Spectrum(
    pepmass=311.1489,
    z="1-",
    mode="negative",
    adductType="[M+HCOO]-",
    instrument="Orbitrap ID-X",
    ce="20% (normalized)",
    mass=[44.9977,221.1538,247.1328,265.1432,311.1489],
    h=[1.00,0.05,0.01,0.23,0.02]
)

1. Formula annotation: C15H22O4
2. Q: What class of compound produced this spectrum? Terpene lactones
3. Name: 5,9-dihydroxy-5,7,7-trimethyl-4,5a,6,8,8a,9-hexahydro-1H-azuleno[5,6-c]furan-3-one
4. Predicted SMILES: CC1(C)CC2C(O)C3=C(CC(C)(O)C2C1)C(=O)OC3
5. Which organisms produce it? Lactarius vellereus, Lactarius piperatus, Russula sardonia, Russula emetica and 5 more
